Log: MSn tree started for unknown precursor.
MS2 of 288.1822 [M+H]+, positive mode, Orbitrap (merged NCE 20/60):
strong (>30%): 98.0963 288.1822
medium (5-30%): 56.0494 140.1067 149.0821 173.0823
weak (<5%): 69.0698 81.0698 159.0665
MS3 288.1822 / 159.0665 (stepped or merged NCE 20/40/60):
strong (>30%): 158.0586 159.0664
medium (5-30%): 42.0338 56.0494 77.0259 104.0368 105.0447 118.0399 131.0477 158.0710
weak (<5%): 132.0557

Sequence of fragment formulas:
C15H22N5O+, minus C7H15NO gives C8H7N4+
Which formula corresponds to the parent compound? C15H21N5O
Which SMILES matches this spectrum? CC(=O)N1CCC(C)C(N(C)c2ncnc3[nH]ccc23)C1
